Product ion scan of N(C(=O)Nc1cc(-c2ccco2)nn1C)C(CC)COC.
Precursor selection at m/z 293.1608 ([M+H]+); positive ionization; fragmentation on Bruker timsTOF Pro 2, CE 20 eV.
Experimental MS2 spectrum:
x = { 293.162, 190.062, 164.083, 162.067, 136.088, 104.108 };
rel_int = { 0.27, 1.00, 0.97, 0.03, 0.05, 0.08 };
annotation = ["C14H21N4O3+", "C9H8N3O2+", "C8H10N3O+", "C8H8N3O+", "C7H10N3+", "C5H14NO+"]
Ion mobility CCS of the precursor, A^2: 170.1
